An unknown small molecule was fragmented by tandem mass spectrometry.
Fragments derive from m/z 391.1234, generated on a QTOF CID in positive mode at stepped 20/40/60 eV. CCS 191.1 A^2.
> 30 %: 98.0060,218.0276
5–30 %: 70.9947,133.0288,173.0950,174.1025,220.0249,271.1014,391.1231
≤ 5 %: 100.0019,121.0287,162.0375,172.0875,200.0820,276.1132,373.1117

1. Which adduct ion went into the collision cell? [M+H]+
2. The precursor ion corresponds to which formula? C21H19N4O2S+
3. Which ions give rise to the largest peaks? 373.1117 C21H17N4OS+, 271.1014 C14H15N4S+, 218.0276 C11H8NO2S+, 174.1025 C10H12N3+, 133.0288 C8H5O2+, 121.0287 C7H5O2+, 98.0060 C4H4NS+
4. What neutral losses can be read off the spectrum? H2O (water) to 373.1117
5. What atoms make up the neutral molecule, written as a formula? C21H18N4O2S
6. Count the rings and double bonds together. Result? 15
7. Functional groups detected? amide, benzene ring, pyrazole, thiazole
8. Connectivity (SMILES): Cc1cn(-c2ccccc2)nc1NC(=O)c1ccccc1OCc1cscn1
9. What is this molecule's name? N-(4-methyl-1-phenyl-1H-pyrazol-3-yl)-2-[(1,3-thiazol-4-yl)methoxy]benzamide
